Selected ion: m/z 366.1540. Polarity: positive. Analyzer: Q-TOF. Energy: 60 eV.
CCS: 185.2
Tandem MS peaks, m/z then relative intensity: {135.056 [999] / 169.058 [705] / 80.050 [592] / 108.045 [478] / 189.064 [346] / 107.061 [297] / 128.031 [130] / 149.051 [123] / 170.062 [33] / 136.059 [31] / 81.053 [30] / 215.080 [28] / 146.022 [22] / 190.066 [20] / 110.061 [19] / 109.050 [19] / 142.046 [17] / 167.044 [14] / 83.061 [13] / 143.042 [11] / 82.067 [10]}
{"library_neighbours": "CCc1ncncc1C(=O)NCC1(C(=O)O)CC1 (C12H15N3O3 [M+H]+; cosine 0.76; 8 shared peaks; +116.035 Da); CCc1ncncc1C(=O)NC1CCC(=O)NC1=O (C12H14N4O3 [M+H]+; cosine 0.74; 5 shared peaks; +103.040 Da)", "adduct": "[M+H]+", "formula": "C17H18F3N5O", "smiles": "C1CN(C(=O)c2c(C)ncnc2C)CCN1c1ncccc1C(F)(F)F"}
